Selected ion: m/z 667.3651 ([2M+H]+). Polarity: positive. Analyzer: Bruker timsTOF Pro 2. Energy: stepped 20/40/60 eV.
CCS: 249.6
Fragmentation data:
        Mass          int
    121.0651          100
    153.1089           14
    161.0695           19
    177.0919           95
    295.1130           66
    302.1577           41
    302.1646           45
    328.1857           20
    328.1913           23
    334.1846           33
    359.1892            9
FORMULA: C16H23N5O3
GROUPS: alcohol, methoxy, aniline nitrogen, benzene ring, piperidine
NAME: (4-methoxy-1-{1-[(3-methoxyphenyl)methyl]-1H-1,2,3,4-tetrazol-5-yl}piperidin-4-yl)methanol
SMILES: COc1cccc(Cn2nnnc2N2CCC(CO)(OC)CC2)c1
